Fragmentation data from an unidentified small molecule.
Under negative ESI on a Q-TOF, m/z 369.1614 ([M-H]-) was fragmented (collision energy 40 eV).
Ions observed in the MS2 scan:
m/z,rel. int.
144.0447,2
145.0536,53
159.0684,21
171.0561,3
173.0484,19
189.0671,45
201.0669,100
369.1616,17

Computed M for [M-H]-: 369.1614 + 1.0073 = 370.1687
Formula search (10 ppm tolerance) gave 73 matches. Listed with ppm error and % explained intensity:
C16H24ClFN6O +0.7 ppm, 100%
C15H24FN6O2P +1.2 ppm, 100%
C24H22N2O2 +1.5 ppm, 99%
C14H20F2N8O2 +2.6 ppm, 100%
C16H26N4O4S +3.2 ppm, 100%
Parsimony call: C24H22N2O2 (+1.5 ppm, RDBE 15) beats C14H20F2N8O2, which covers the fragments equally but needs more heteroatom kinds.
Fragment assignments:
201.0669 C11H9N2O2-, loss of C13H12
189.0671 C10H9N2O2-, loss of C14H12
173.0484 C10H7NO2-, loss of C14H14N
171.0561 C10H7N2O-, loss of C14H14O
159.0684 C10H9NO-, loss of C14H12NO
145.0536 C9H7NO-, loss of C15H14NO
Structural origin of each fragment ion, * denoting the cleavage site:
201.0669 *CNC(=O)c1ccc2c(c1)CCC(=O)N2
189.0671 *NC(=O)c1ccc2c(c1)CCC(=O)N2
173.0484 *C(=O)c1ccc2c(c1)CCC(=O)N2
145.0536 *c1ccc2c(c1)CCC(=O)N2
With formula C24H22N2O2, the structure that explains the spectrum is O=C1CCc2cc(C(=O)NCC(c3ccccc3)c3ccccc3)ccc2N1.
